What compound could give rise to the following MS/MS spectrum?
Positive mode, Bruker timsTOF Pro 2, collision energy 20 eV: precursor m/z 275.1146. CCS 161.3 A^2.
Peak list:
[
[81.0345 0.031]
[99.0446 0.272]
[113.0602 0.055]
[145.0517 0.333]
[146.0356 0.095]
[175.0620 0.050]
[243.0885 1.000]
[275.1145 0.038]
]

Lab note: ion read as [M+H]+, so M = 275.1146 - 1.0073 = 274.1073 Da.
Of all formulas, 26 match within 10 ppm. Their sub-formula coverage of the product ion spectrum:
C10H15FN4O4 -1.5 ppm, 100%
C13H14N4O3 +2.7 ppm, 100%
C11H19N2O4P -3.4 ppm, 100%
C12H19ClN2O3 -4.0 ppm, 100%
C9H18F3N2O2P +5.6 ppm, 100%
Fragment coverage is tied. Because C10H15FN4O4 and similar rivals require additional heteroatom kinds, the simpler C13H14N4O3 is chosen (+2.7 ppm; RDBE 9).
With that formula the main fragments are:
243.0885 C12H11N4O2+, loss of methanol (CH4O)
146.0356 C7H4N3O+, loss of C6H11NO2
145.0517 C7H5N4+, loss of C6H10O3
113.0602 C6H9O2+, loss of C7H6N4O
99.0446 C5H7O2+, loss of C8H8N4O
Parts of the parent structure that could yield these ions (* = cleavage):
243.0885 *C(=O)C1(CNC(=O)c2cc3ncccn3n2)CC1
146.0356 *C(=O)c1cc2ncccn2n1
113.0602 *CC1(C(=O)OC)CC1
99.0446 *C1(C(=O)OC)CC1
Verdict: methyl 1-[({pyrazolo[1,5-a]pyrimidin-2-yl}formamido)methyl]cyclopropane-1-carboxylate, formula C13H14N4O3, SMILES COC(=O)C1(CNC(=O)c2cc3ncccn3n2)CC1.
Remember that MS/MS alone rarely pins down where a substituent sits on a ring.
